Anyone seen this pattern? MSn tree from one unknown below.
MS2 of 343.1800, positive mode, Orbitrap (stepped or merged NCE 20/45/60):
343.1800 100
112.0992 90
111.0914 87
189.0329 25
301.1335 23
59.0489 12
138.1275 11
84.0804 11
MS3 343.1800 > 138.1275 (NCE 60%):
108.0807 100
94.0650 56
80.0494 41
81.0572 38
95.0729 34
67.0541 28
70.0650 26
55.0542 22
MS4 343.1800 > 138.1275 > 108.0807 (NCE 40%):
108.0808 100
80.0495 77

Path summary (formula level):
C15H27N4O3S+ -(C6H11N3O3S)-> C9H16N+ -(C2H6)-> C7H10N+
{"adduct": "[M+H]+", "formula": "C15H26N4O3S", "smiles": "COCCn1cc(S(=O)(=O)N2CC(N3CCCC3)CC2C)cn1"}
